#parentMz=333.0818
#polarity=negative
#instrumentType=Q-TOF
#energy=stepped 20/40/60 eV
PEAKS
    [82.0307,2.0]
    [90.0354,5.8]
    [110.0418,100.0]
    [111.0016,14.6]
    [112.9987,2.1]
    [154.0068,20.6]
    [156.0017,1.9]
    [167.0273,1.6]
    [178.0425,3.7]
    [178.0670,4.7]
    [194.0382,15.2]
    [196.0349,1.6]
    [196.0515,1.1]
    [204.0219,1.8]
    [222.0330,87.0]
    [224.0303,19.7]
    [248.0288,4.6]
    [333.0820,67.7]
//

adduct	[M-H]-
formula	C17H16ClFN2O2
rdbe	10
smiles	O=C(CCCNC(=O)c1ccc(Cl)cc1)Nc1ccc(F)cc1
name	4-[(4-chlorophenyl)formamido]-N-(4-fluorophenyl)butanamide
